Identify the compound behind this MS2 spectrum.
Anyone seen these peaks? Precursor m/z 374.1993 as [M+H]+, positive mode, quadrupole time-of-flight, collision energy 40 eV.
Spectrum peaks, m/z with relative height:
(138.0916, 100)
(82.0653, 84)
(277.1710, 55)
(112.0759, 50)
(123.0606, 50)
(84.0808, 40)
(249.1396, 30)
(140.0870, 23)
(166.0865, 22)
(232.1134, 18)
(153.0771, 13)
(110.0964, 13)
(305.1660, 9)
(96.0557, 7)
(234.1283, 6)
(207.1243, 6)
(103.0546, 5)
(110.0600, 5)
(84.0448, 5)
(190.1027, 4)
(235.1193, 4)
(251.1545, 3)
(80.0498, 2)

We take [M+H]+, so the intact neutral weighs 374.1993 - 1.0073 = 373.1920 Da.
53 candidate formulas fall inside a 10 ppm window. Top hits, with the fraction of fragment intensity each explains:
C16H25F2N5O3 -1.4 ppm, 97%
C19H24FN5O2 +1.7 ppm, 100%
C17H29FN3O3P -2.8 ppm, 89%
C14H27N7O3S +6.5 ppm, 85%
C16H28FN5O2S -7.4 ppm, 94%
Note: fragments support C19H24FN5O2 best. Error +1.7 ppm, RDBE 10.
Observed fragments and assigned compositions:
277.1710 C16H22FN2O+, loss of C3H3N3O
249.1396 C14H18FN2O+, loss of C5H7N3O
166.0865 C9H12NO2+, loss of C10H13FN4
140.0870 C8H11FN+, loss of C11H14N4O2
138.0916 C8H12NO+, loss of C11H13FN4O
123.0606 C8H8F+, loss of C11H17N5O2
112.0759 C6H10NO+, loss of C13H15FN4O
84.0808 C5H10N+, loss of C14H15FN4O2; tetrahydropyridinium (piperidine type)
82.0653 C5H8N+, loss of C14H17FN4O2
Confirmed: CC(C(=O)N1CCC(C(=O)NCCc2ccccc2F)CC1)n1cncn1 (C19H24FN5O2).
